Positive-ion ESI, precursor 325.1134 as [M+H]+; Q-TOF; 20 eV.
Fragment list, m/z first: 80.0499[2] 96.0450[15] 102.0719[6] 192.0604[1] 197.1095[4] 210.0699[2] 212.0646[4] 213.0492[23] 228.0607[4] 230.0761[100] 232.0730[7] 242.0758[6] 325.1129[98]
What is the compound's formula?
C14H17FN4O2S
Structure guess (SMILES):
Cc1oncc1CN1CC(F)CC1CNC(=O)c1ccsn1
